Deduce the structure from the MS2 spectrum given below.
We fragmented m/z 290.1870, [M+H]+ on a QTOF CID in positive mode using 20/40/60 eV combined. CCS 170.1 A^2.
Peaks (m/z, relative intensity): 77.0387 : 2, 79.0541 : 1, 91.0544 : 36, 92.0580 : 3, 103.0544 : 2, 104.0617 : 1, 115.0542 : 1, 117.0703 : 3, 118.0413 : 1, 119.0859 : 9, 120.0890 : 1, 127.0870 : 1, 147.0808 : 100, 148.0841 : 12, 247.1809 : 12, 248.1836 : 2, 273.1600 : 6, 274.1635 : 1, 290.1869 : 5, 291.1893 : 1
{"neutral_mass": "289.1790", "precursor_ion": "C16H24N3O2+", "fragments": "273.1600 C16H21N2O2+; 247.1809 C15H23N2O+; 147.0808 C10H11O+; 119.0859 C9H11+; 117.0703 C9H9+; 91.0544 C7H7+", "neutral_losses": "H3N (ammonia) to 273.1600; CHNO (isocyanic acid) to 247.1809", "diagnostic_ions": "91.0544 = benzyl/tropylium", "formula": "C16H23N3O2", "rdbe": "7", "groups": "amide; urea; benzene ring", "smiles": "CCCc1ccc(C(=O)N2CCCN(C(N)=O)CC2)cc1", "name": "4-(4-propylbenzoyl)-1,4-diazepane-1-carboxamide"}
